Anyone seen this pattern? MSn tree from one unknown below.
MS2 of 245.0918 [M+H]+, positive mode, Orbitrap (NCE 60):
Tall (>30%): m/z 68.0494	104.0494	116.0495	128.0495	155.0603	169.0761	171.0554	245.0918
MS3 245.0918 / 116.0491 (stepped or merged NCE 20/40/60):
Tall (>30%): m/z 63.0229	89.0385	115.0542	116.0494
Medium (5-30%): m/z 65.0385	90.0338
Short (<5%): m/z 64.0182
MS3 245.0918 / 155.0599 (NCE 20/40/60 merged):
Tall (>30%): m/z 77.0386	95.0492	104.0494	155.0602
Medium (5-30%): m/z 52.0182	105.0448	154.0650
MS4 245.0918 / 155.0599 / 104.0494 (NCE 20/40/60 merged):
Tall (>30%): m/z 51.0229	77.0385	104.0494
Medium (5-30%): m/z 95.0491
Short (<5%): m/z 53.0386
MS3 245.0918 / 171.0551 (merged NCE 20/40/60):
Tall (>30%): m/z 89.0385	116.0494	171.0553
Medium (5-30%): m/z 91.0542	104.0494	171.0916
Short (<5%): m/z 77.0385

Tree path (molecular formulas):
C13H13N2O3+, minus C3H6O3 gives C10H7N2+, minus C3HN gives C7H6N+
C13H13N2O3+, minus C3H6O2 gives C10H7N2O+
formula: C13H12N2O3
smiles: O=C(O)c1nc(-c2ccccc2)n2c1COCC2
